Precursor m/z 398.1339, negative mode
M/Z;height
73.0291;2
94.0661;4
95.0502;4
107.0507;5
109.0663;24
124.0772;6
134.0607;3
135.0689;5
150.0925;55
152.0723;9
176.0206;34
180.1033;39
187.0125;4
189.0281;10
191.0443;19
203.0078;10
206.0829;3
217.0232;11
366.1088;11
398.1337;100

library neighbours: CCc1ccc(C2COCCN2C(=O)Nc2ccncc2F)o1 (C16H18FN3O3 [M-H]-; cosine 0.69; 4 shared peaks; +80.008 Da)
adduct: [M-H]-
formula: C18H20F3N3O4
precursor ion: C18H19F3N3O4-
smiles: CCc1ccc(C2COCCN2C(=O)Nc2cnc(C(F)(F)F)cc2OC)o1
instrument: Bruker timsTOF Pro 2
collision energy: stepped 20/40/60 eV
ccs: 193.9
